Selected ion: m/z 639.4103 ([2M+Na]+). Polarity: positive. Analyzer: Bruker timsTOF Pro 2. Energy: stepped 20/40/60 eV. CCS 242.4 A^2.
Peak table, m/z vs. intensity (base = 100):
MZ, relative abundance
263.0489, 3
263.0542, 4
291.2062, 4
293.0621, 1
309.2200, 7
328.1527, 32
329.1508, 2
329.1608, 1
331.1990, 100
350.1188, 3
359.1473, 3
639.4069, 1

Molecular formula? C17H28N2O3. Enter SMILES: CC(C(=O)N1CCCC1C1CCCCC1O)C1CCC(=O)N1.
